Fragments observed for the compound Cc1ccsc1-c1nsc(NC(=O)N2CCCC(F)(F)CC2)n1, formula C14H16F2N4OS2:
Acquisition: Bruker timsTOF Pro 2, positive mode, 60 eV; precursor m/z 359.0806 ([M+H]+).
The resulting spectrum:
223.9954	99
192.0230	6
155.9951	6
142.0676	13
140.9829	7
139.9921	9
137.0174	13
128.9836	13
124.0224	100
123.0143	32
122.0066	24
114.0718	6
110.0066	6
99.0614	39
97.0113	95
85.9699	8
80.0500	9
79.0549	45
77.0392	28
69.0092	8
